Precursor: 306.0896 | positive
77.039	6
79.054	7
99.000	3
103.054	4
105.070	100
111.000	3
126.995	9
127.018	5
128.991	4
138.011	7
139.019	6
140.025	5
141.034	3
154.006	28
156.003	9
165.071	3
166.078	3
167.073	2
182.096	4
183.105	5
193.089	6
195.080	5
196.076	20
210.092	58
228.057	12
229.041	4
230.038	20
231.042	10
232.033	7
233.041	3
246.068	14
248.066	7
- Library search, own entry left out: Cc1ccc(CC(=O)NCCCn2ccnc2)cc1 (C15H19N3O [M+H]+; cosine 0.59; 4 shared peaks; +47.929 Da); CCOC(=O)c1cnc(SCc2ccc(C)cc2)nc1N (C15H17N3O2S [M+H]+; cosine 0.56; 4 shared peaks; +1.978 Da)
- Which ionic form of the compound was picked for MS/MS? [M+H]+
- Mass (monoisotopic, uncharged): 305.0819
- Which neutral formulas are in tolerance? C8H18Cl2FN5O2 (+0.5 ppm), C9H16ClN7OS (-0.8 ppm), C16H16ClNO3 (+1.5 ppm), C11H22ClF2NS2 (-8.9 ppm), C12H20NO4PS (-9.0 ppm); 55 CHNOPSFCl formulas within 10 ppm
- Identify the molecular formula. C16H16ClNO3
- Peak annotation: 246.068 C14H13ClNO+; 230.038 C13H9ClNO+; 210.092 C14H12NO+; 196.076 C13H10NO+; 154.006 C7H5ClNO+
- Anything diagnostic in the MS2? 77.039 = phenyl
- Best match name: N-[5-chloro-2-(3-methylphenoxy)phenyl]-2-methoxyacetamide
- What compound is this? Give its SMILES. COCC(=O)Nc1cc(Cl)ccc1Oc1cccc(C)c1
- Which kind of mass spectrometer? Bruker timsTOF Pro 2
- CE: 40 eV
- Collision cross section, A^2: 172.0
